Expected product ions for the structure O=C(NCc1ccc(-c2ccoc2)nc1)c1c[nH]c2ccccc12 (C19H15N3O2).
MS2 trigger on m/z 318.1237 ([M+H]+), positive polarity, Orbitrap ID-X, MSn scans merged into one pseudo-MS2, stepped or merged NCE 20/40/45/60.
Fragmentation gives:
- high, above 30% of base peak: 89.0384, 95.0490, 103.0541, 116.0494, 144.0442, 158.0599, 175.0865, 318.1234
- mid, 5-30%: 51.0229, 53.0385, 54.0338, 63.0228, 77.0385, 105.0446, 130.0650, 131.0491, 173.0709
- low, below 5%: 102.0463, 118.0650, 182.0601
